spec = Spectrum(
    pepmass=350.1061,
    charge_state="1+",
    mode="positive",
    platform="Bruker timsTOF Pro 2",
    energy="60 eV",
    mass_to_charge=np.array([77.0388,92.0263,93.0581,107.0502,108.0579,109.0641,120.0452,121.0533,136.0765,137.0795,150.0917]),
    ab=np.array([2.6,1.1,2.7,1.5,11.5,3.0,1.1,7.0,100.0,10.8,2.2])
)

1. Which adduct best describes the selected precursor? [M+H]+
2. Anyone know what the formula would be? C17H19NO5S
3. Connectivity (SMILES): CCN(c1cccc(OC)c1)S(=O)(=O)c1ccc(CC(=O)O)cc1
